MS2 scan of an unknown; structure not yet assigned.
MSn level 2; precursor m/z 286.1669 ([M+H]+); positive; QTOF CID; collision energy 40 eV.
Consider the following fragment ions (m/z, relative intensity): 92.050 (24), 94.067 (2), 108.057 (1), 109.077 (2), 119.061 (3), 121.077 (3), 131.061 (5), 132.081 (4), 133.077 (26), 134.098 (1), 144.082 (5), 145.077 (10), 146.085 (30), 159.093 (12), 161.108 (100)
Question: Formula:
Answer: C15H19N5O
Question: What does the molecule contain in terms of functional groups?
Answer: amide, aniline nitrogen, pyridine, pyrrolidine, pyrazole
Question: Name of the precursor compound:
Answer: N-{1-[1-(4-methylpyridin-2-yl)pyrrolidin-3-yl]-1H-pyrazol-3-yl}acetamide
Question: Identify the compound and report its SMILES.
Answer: CC(=O)Nc1ccn(C2CCN(c3cc(C)ccn3)C2)n1
